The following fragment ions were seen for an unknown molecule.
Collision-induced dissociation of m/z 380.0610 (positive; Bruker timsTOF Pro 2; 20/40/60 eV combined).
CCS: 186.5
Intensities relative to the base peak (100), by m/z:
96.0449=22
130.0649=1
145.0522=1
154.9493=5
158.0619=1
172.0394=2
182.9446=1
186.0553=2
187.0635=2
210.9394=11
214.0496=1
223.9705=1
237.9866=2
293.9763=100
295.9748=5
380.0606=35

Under [M+H]+, neutral M equals 380.0610 - 1.0073 = 379.0537 Da.
The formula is C16H18BrN3O3 (+1.5 ppm, RDBE 9).
Breaking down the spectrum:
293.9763 C12H9BrNO3+, loss of C4H10N2
210.9394 C8H4BrO2+, loss of C8H15N3O
154.9493 C6H4Br+, loss of C10H15N3O3
96.0449 C5H6NO+, loss of C11H13BrN2O2
Proposed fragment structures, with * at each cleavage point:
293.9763 *C(=O)c1ccc(OCc2cc(C)on2)c(Br)c1
210.9394 *COc1ccc(C(*)=O)cc1Br
154.9493 *c1ccc(*)c(Br)c1
96.0449 *Cc1cc(C)on1
Result: 1-{3-bromo-4-[(5-methyl-1,2-oxazol-3-yl)methoxy]benzoyl}pyrrolidin-3-amine | C16H18BrN3O3 | o1nc(COc2ccc(C(=O)N3CCC(N)C3)cc2Br)cc1C
